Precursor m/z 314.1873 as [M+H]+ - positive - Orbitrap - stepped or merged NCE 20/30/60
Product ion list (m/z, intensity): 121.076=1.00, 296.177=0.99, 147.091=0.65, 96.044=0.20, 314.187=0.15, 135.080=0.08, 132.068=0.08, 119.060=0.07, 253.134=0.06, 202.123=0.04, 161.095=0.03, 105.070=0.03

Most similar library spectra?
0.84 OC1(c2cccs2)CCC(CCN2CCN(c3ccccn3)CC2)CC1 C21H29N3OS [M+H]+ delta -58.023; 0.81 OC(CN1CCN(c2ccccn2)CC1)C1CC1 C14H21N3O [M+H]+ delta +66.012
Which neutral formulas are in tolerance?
C12H29Cl2N5 (+0.1 ppm), C10H25ClFN7O (+2.3 ppm), C9H25FN7O2P (+2.8 ppm), C18H23N3O2 (+3.2 ppm); 13 CHNOPSFCl formulas within 5 ppm
What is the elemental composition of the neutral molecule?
C18H23N3O2
Composition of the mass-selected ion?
C18H24N3O2+
What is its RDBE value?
9
Suggested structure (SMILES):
C1CN(c2ccccn2)CCN1CC(O)c1ccc(OC)cc1
Identity:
1-(4-METHOXYPHENYL)-2-[4-(PYRIDIN-2-YL)PIPERAZIN-1-YL]ETHAN-1-OL
